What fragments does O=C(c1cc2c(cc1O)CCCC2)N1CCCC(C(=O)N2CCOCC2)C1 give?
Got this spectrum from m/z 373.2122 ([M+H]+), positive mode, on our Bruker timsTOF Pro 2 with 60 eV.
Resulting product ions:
s (over 30%): 84.0816 [C5H10N+] 175.0762 [C11H11O2+] | m (5 to 30%): 88.0763 [C4H10NO+] 91.0550 [C7H7+] 112.0763 [C6H10NO+] 119.0866 [C9H11+] 170.1184 [C9H16NO2+] 199.1447 [C10H19N2O2+]
Ion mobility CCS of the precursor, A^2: 193.7
